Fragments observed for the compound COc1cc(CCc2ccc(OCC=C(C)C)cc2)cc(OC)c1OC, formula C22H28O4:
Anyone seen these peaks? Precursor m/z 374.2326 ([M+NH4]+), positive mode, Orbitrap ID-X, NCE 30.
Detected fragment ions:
above 30% of base peak:
121.0649, 195.1020
5-30%:
69.0699, 289.1441
below 5%:
107.0493, 151.0755, 167.0707, 180.0785
